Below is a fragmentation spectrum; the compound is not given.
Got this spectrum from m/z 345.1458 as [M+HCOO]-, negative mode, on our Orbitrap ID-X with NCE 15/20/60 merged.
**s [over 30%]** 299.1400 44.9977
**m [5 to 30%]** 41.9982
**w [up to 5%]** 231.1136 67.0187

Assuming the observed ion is [M+HCOO]-, M is 345.1458 - 44.9982 = 300.1476 Da.
Mass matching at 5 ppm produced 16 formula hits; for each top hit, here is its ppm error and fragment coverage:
C17H20N2O3 +0.7 ppm, 100%
C15H22F2N2S +1.4 ppm, 100%
C10H20N8OS -1.6 ppm, 100%
C11H21N6O2P +4.1 ppm, 100%
Rather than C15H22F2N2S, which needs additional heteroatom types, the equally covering C17H20N2O3 is selected (+0.7 ppm, RDBE 9).
Proposed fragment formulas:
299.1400 C17H19N2O3-, loss of formic acid from the adduct (CH2O2)
41.9982 CNO-, loss of C17H21NO4; cyanate
Our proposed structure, Cc1ccc(C(=O)NCCCNC(=O)c2ccco2)cc1C, matches the formula C17H20N2O3.
